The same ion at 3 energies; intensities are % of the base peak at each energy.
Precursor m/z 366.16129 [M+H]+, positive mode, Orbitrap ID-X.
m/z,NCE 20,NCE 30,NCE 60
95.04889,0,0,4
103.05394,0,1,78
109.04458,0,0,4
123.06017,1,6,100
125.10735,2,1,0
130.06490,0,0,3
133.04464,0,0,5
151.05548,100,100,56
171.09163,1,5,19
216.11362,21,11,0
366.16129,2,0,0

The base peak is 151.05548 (C9H8FO+) when the collision energy is low and 123.06017 (C8H8F+) when it is high.
Fragments	216.11362 C12H14N3O+, 171.09163 C11H11N2+, 151.05548 C9H8FO+, 123.06017 C8H8F+, 103.05394 C8H7+
Formula	C21H20FN3O2
Smiles	Cc1nn(CC(=O)NC2CCOc3ccc(F)cc32)cc1-c1ccccc1
